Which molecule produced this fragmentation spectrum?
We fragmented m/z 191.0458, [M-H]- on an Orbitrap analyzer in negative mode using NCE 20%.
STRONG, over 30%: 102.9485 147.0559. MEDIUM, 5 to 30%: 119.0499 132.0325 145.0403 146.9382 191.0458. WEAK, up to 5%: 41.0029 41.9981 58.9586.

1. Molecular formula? C9H8N2O3
2. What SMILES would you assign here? O=C(O)Cn1[nH]c2ccccc2c1=O
